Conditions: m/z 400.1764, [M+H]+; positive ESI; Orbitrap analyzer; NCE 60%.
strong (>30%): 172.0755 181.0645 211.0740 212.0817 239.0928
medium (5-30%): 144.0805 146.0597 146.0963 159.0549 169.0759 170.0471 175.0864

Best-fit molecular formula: C23H21N5O2. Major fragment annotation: 239.0928 C13H11N4O+, 172.0755 C11H10NO+, 146.0963 C10H12N+, 146.0597 C9H8NO+, 144.0805 C10H10N+. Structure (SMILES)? c12ccccc1CCCN2C(=O)Cn1nc2cc(-c3ccccc3)nc(C)n2c1=O.
